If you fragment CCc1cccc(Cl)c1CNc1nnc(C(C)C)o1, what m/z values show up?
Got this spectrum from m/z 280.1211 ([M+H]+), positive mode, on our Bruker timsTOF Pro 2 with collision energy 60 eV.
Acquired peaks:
m/z,Abund [%]
115.055,100
91.055,71
117.070,30
125.016,6
102.047,5
89.039,4
103.055,4
151.032,3
153.047,2
